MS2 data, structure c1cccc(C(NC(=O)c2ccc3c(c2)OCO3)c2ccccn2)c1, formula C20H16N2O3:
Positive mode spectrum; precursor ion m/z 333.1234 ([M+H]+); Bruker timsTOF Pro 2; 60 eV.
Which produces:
| Mass | Int. (%) |
| :--- | :--- |
| 65.0392 | 2 |
| 121.0288 | 24 |
| 149.0237 | 21 |
| 166.0652 | 4 |
| 167.0731 | 100 |
